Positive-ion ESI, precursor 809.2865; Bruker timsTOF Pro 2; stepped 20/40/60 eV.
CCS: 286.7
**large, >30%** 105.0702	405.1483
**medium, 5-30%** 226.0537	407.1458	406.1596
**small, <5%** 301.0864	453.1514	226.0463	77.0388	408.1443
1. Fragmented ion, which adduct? [2M+H]+
2. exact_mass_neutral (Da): 404.1406
3. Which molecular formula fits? C20H24N2O5S
4. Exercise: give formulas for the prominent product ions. 226.0537 C10H12NO3S+; 105.0702 C8H9+
5. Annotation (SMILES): CCS(=O)(=O)NCc1ccc(C(=O)N(CC(=O)O)Cc2ccc(C)cc2)cc1
